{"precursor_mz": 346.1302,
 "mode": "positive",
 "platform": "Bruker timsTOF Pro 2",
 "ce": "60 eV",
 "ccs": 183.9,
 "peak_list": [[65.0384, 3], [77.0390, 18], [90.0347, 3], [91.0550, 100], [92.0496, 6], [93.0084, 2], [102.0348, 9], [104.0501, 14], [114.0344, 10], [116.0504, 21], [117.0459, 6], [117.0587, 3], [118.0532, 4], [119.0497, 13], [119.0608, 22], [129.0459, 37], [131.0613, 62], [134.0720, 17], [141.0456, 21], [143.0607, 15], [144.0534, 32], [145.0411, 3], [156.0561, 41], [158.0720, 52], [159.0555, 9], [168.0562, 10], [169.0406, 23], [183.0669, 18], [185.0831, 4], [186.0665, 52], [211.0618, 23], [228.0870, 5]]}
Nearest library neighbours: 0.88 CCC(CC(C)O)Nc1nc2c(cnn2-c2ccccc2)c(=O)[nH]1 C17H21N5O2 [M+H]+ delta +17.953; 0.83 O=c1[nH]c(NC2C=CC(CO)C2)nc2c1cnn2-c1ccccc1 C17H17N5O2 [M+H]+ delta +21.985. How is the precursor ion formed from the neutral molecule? [M+H]+. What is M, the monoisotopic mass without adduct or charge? 345.1226. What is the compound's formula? C19H15N5O2. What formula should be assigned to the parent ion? C19H16N5O2+. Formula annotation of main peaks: 211.0618 C11H7N4O+, 116.0504 C8H6N+, 91.0550 C7H7+. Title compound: 6-[(2,3-dihydro-1-benzofuran-3-yl)amino]-1-phenyl-1H,4H,5H-pyrazolo[3,4-d]pyrimidin-4-one. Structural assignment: O=c1[nH]c(NC2COc3ccccc32)nc2c1cnn2-c1ccccc1.
